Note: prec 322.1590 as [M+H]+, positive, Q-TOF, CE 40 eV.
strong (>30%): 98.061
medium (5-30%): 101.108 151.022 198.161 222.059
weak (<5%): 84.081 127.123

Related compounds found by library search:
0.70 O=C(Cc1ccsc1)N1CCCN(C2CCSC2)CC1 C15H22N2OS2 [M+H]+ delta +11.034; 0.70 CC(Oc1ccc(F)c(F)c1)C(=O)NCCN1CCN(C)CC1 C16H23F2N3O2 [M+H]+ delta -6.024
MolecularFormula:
C16H23N3O2S
Can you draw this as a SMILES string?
c12ccccc1OC(C(=O)NCCN1CCN(C)CC1)CS2
